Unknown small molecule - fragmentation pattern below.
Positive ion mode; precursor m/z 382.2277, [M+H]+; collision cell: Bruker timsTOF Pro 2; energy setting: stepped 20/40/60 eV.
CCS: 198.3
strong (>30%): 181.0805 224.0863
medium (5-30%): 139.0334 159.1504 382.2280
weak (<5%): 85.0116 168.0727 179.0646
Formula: C18H31N5O2S
Smiles: CC(O)CN1CCN(C(=O)NCCc2csc(N3CCCC3)n2)CC1C
